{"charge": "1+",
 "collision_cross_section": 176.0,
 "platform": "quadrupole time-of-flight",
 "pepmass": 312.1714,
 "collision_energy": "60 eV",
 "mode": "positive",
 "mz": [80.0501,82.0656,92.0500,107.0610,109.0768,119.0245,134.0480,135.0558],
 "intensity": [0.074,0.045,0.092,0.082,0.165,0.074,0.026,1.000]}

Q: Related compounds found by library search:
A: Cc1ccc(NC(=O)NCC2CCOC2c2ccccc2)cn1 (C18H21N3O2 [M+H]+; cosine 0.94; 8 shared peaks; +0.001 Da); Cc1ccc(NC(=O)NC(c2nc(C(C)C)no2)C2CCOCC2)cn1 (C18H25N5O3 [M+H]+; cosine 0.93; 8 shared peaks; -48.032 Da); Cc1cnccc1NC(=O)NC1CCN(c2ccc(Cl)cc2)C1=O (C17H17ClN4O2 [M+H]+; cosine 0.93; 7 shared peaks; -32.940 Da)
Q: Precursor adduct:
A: [M+H]+
Q: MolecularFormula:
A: C18H21N3O2
Q: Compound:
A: 1-(5-methylpyridin-3-yl)-3-{[(2S,3R)-2-phenyloxolan-3-yl]methyl}urea
Q: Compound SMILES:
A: C1(CNC(=O)Nc2cncc(C)c2)CCOC1c1ccccc1
